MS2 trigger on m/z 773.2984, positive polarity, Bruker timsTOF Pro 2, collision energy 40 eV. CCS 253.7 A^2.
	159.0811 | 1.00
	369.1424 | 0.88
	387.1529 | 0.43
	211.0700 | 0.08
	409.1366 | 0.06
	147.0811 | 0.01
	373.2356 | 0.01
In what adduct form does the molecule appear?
[2M+H]+
Which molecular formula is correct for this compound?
C18H21F3N2O4
Enter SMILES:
Cc1cccc(CC(CNC(=O)C2CC(=O)N(CC(F)(F)F)C2)C(=O)O)c1
What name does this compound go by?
2-[(3-methylphenyl)methyl]-3-{[5-oxo-1-(2,2,2-trifluoroethyl)pyrrolidin-3-yl]formamido}propanoic acid
